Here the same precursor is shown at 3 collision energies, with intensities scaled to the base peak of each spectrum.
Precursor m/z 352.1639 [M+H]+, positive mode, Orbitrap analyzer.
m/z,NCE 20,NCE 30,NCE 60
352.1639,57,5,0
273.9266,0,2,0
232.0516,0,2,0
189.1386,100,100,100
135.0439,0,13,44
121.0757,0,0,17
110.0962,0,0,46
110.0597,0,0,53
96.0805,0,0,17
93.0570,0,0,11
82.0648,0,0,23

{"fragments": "189.1386 C12H17N2+; 121.0757 C7H9N2+; 110.0962 C7H12N+; 110.0597 C6H8NO+; 96.0805 C6H10N+; 93.0570 C6H7N+; 82.0648 C5H8N+", "formula": "C18H20F3N3O", "smiles": "c1ccc(C(F)(F)F)nc1OCC1CCN(Cc2ccccn2)CC1"}
